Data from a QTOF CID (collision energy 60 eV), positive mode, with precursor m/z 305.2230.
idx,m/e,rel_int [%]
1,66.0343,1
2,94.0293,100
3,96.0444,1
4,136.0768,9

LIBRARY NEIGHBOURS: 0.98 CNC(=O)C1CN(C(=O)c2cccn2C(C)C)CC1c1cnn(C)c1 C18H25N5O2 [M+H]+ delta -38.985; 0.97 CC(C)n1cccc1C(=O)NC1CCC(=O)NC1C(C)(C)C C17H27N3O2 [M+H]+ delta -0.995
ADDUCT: [M+H]+
FORMULA: C18H28N2O2
FRAGMENTS: 136.0768 C8H10NO+, 94.0293 C5H4NO+
SMILES: CC(C)n1cccc1C(=O)N1CCCC1C1CCCCC1O
